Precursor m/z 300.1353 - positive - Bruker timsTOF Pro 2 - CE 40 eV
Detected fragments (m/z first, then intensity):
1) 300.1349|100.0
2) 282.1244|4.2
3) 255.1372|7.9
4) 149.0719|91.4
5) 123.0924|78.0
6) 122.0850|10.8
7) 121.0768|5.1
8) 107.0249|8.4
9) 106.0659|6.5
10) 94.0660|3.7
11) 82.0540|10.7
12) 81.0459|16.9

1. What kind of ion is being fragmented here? [M+H]+
2. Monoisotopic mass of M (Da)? 299.1270
3. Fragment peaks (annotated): 149.0719 C8H9N2O+; 123.0924 C7H11N2+; 122.0850 C7H10N2+; 82.0540 C4H6N2+; 81.0459 C4H5N2+
4. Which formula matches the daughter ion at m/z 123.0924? C7H11N2+
5. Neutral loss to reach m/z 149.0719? C8H9NO2
6. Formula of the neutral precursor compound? C16H17N3O3
7. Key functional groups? carboxylic acid; amide; benzene ring; imidazole
8. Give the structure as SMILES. O=C(O)Cc1ccc(NC(=O)c2cnc3n2CCCC3)cc1
